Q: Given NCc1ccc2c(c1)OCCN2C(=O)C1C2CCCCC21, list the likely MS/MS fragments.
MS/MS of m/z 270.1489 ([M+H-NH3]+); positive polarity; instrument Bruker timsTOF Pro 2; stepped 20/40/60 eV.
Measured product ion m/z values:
# peak_mz, Abundance
148.0762, 1.00
123.0809, 0.51
95.0857, 0.27
79.0543, 0.14
270.1489, 0.14
77.0386, 0.09
67.0544, 0.06
93.0698, 0.05
81.0337, 0.05
91.0546, 0.04
121.0641, 0.04
81.0701, 0.03
Ion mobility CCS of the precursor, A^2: 162.1
